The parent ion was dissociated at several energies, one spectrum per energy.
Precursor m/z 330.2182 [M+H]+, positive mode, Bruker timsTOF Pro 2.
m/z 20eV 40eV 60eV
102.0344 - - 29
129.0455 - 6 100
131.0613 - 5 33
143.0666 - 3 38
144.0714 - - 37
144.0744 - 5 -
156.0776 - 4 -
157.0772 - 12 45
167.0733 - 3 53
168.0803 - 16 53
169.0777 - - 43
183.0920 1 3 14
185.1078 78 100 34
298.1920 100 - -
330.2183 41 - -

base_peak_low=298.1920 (C18H24N3O+); base_peak_high=129.0455 (C8H5N2+)
fragments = 298.1920 C18H24N3O+; 185.1078 C12H13N2+; 183.0920 C12H11N2+; 169.0777 C11H9N2+; 168.0803 C12H10N+; 167.0733 C12H9N+; 157.0772 C10H9N2+; 131.0613 C8H7N2+
formula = C19H27N3O2
smiles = COC1(CNC2CCCN(c3ccccc3C#N)C2)CCOCC1
